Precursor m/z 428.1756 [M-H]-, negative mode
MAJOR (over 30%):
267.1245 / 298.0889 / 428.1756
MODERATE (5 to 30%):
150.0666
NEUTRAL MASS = 429.1835
FORMULA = C21H27N5O3S
PRECURSOR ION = C21H26N5O3S-
SMILES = COCCCNC(=O)CSc1nnc(-c2c[nH]c3ccccc23)n1CC1CCCO1
INSTRUMENT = Orbitrap ID-X
COLLISION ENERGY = NCE 20
